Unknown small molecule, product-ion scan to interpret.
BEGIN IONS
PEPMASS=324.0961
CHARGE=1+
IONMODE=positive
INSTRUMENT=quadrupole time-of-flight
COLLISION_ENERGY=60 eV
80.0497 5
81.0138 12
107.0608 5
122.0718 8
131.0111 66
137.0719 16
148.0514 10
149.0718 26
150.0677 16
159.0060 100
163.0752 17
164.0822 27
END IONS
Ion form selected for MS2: [M+H]+
Chemical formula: C15H12F3N3O2
Connectivity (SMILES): Cn1nc2c(cc1=O)CN(C(=O)c1c(F)ccc(F)c1F)CC2
